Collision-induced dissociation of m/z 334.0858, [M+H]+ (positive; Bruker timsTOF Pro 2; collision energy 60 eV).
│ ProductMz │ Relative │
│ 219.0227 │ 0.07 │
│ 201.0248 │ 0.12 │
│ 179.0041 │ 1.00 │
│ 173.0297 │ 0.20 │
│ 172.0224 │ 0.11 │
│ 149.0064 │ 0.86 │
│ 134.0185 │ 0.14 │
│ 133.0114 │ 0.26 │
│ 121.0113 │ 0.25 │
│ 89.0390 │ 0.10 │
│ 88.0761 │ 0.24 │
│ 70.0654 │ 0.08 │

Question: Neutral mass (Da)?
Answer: 333.0783
Question: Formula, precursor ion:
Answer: C15H16N3O4S+
Question: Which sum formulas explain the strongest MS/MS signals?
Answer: 219.0227 C10H7N2O2S+; 201.0248 C11H7NOS+; 179.0041 C8H5NO2S+; 173.0297 C10H7NS+; 172.0224 C10H6NS+; 88.0761 C4H10NO+; 70.0654 C4H8N+
Question: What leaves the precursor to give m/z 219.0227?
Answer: C5H9NO2
Question: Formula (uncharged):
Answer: C15H15N3O4S
Question: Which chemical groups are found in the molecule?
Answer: amide, nitro, benzene ring, morpholine, thiazole
Question: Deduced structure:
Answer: O=C(Cc1nc(-c2ccc([N+](=O)[O-])cc2)cs1)N1CCOCC1
